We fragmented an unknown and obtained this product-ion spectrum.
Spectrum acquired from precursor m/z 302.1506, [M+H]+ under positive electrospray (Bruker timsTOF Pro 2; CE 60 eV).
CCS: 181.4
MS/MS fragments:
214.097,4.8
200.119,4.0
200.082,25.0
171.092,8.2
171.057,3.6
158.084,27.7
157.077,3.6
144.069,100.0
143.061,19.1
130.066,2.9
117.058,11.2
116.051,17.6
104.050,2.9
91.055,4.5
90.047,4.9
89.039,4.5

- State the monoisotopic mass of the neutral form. 301.1426
- Which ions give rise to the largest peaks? 200.082 C11H10N3O+; 144.069 C9H8N2+; 143.061 C9H7N2+
- Precursor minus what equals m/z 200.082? C5H10O2
- Candidate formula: C16H19N3O3
- Translate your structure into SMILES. COCC1CN(C(=O)c2ccc(-n3ccnc3)cc2)CCO1
